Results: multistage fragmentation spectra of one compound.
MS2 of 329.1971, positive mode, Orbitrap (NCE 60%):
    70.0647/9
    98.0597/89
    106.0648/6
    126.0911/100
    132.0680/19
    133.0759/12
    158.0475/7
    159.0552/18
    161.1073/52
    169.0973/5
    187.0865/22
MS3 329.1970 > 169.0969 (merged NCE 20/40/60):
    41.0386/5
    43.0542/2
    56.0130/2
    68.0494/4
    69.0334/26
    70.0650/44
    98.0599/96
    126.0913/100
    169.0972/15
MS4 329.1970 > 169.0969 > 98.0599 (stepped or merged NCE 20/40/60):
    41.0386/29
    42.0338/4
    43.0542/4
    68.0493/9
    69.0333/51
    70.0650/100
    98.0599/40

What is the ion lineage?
C18H25N4O2+ -(C10H12N2)-> C8H13N2O2+ -(C3H5NO)-> C5H8NO+
adduct: [M+H]+
formula: C18H24N4O2
smiles: CCn1cc(NC(=O)NCCCN2CCCC2=O)c2ccccc21
